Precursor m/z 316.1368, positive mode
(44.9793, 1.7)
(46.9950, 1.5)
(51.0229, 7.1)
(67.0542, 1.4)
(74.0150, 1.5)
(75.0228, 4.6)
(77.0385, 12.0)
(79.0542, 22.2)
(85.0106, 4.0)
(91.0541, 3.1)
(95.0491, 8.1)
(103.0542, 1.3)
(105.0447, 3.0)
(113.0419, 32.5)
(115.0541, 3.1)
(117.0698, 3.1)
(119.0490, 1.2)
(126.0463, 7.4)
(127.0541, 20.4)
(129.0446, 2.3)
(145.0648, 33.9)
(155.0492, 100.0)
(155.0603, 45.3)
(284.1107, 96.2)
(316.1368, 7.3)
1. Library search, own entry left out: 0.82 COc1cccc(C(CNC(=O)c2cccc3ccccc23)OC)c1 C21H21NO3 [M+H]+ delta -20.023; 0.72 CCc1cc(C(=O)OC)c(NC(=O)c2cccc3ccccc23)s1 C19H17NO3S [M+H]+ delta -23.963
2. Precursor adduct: [M+H]+
3. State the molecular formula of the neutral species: C18H21NO2S
4. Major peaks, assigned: 284.1107 C17H18NOS+, 155.0492 C11H7O+, 127.0541 C10H7+, 113.0419 C6H9S+, 79.0542 C6H7+
5. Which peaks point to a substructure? 77.0385 = phenyl
6. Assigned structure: COC1(CNC(=O)c2cccc3ccccc23)CCSCC1
7. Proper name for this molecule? N-((4-methoxytetrahydro-2H-thiopyran-4-yl)methyl)-1-naphthamide
8. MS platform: Orbitrap ID-X, MSn scans merged into one pseudo-MS2
9. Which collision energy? stepped or merged NCE 15/20/40/60
